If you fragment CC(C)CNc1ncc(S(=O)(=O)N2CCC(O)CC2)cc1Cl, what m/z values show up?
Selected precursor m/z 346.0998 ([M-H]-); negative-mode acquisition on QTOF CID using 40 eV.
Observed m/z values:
105.034 6
133.022 6 C4H7NO2S-
182.013 6
228.142 16
228.151 35
240.082 5
262.043 100 C9H13ClN3O2S-
275.026 8 C10H12ClN2O3S-
292.112 7 C14H18N3O2S-
310.126 5 C14H20N3O3S-
346.100 100 C14H21ClN3O3S-
